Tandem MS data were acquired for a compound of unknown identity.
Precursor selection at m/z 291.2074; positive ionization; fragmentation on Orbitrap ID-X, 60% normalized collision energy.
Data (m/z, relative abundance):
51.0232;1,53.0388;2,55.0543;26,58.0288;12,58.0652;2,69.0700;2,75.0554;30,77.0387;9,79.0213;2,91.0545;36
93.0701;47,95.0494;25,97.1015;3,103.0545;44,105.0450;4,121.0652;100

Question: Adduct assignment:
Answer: [M+H]+
Question: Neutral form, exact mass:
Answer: 290.1994
Question: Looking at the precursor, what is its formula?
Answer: C17H27N2O2+
Question: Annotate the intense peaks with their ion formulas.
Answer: 121.0652 C8H9O+; 103.0545 C8H7+; 93.0701 C7H9+
Question: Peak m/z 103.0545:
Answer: C8H7+
Question: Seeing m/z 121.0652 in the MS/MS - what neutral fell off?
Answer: C9H18N2O
Question: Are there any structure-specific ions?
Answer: 91.0545 = benzyl/tropylium; 77.0387 = phenyl
Question: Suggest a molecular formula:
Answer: C17H26N2O2
Question: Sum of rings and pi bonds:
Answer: 6
Question: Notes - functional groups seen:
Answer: phenol; urea; benzene ring
Question: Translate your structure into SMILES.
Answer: C1(NC(=O)N(C)C(C)c2cccc(O)c2)CCCCCC1
